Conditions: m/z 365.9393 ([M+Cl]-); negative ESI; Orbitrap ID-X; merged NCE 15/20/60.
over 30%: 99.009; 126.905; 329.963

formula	C11H10INO3
fragments	329.963 C11H9INO3-; 126.905 I-; 99.009 C4H3O3-
smiles	O=C(O)C1CC(=O)N(c2ccc(I)cc2)C1
